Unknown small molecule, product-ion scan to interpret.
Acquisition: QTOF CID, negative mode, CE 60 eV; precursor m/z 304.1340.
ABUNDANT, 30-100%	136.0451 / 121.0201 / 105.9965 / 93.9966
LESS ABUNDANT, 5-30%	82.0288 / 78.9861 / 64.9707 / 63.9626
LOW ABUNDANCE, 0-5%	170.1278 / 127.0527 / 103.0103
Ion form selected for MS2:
[M-H]-
Which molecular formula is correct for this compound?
C12H23N3O4S
Molecular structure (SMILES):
CC(C)N(CCCNC(=O)C1CCC(=O)N1)S(C)(=O)=O
